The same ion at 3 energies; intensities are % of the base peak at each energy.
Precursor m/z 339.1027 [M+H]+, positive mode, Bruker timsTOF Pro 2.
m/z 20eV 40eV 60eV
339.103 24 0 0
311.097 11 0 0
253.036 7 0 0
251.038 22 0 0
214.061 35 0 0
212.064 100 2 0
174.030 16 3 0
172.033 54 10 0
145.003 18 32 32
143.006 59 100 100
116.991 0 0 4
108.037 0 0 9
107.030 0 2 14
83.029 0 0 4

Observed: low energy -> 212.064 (C11H12ClFN+) base peak; high energy -> 143.006 (C7H5ClF+) base peak.
1. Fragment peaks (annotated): 212.064 C11H12ClFN+; 172.033 C8H8ClFN+; 143.006 C7H5ClF+; 107.030 C7H4F+
2. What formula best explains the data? C15H16ClFN4O2
3. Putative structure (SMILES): COC(=O)c1cn(C2CCN(Cc3cc(F)ccc3Cl)C2)nn1
